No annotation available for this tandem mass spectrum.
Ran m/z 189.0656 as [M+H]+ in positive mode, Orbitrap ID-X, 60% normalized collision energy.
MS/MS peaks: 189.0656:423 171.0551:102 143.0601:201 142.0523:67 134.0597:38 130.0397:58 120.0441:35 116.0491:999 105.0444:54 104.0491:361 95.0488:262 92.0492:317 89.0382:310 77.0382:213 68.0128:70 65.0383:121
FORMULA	C10H8N2O2
SMILES	O=C(O)c1cn(-c2ccccc2)cn1
NAME	1-Phenyl-1H-imidazole-4-carboxylic acid
